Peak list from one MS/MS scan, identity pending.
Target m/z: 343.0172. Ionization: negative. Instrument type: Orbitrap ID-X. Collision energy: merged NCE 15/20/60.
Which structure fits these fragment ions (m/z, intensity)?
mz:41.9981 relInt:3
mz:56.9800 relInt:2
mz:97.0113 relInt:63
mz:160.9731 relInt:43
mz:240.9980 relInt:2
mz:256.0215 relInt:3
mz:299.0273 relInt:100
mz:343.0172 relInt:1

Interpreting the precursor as [M-H]- gives M = 343.0172 + 1.0073, i.e. 344.0245 Da.
Candidate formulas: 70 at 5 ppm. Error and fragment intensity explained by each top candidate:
C9H14FN2O7PS +0.4 ppm, 100%
C8H8ClF3N6O4 -0.8 ppm, 99%
C7H16F3N2O4PS2 +1.0 ppm, 100%
C11H12N4O5S2 -1.3 ppm, 100%
C11H7ClF2N6O3 +2.5 ppm, 99%
Tie-break: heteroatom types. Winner C11H12N4O5S2 (-1.3 ppm, RDBE 8); runner-up C9H14FN2O7PS needs more element kinds.
Here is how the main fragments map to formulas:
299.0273 C10H11N4O3S2-, loss of carbon dioxide (CO2)
160.9731 C5H5O2S2-, loss of C6H6N4O3
97.0113 C5H5S-, loss of C6H6N4O5S
Substructures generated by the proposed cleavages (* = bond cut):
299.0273 *c1sc(S(=O)(=O)Nc2cnn(CC(N)=O)c2)cc1C
160.9731 *c1sc(S(*)(=O)=O)cc1C
97.0113 *c1cc(C)c(*)s1
Record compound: 5-{[1-(carbamoylmethyl)-1H-pyrazol-4-yl]sulfamoyl}-3-methylthiophene-2-carboxylic acid [C11H12N4O5S2] Cc1cc(S(=O)(=O)Nc2cnn(CC(N)=O)c2)sc1C(=O)O
